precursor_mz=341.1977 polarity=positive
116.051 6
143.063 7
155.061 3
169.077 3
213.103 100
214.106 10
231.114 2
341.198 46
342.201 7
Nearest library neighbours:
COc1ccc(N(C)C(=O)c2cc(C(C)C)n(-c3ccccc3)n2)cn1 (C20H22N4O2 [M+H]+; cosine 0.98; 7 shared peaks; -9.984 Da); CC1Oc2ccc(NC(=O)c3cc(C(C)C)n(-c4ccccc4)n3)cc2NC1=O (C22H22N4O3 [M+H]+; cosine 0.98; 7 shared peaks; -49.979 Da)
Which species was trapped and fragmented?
[M+H]+
Possible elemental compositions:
C19H24N4O2 (+1.5 ppm), C11H28N6O4S (+3.4 ppm), C13H26F2N4O4 (-5.3 ppm), C14H24F4N4O (+5.3 ppm), C11H25FN6O5 (+9.9 ppm); 39 CHNOPSFCl formulas within 10 ppm
Chemical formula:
C19H24N4O2
The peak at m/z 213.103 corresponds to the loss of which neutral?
C6H12N2O
Assigned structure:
CC(C)c1cc(C(=O)N2CC(C)C(C(N)=O)C2)nn1-c1ccccc1
MS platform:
Bruker timsTOF Pro 2
Energy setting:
stepped 20/40/60 eV
CCS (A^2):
187.8
